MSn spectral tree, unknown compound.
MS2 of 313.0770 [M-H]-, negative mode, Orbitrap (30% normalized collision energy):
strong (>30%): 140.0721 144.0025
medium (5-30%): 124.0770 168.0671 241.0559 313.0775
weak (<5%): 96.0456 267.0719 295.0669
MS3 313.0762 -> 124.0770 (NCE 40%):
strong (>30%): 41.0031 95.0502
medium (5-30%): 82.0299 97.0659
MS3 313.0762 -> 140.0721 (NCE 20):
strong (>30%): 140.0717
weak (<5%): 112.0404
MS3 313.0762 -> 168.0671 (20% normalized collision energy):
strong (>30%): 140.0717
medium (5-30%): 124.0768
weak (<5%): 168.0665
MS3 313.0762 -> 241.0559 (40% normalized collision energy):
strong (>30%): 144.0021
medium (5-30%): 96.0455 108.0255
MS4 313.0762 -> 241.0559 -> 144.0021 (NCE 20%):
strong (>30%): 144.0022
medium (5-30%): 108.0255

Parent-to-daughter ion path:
C14H15ClFN2O3- -(C7H5ClFNO2)-> C7H10NO-
C14H15ClFN2O3- -(C7H5ClFNO)-> C7H10NO2-
C14H15ClFN2O3- -(C6H5ClFN)-> C8H10NO3-
C14H15ClFN2O3- -(C3H4O2)-> C11H11ClFN2O- -(C5H7NO)-> C6H4ClFN-
- Molecular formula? C14H16ClFN2O3
- Please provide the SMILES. O=C(CN1CCCC1(C)C(=O)O)Nc1ccc(F)cc1Cl
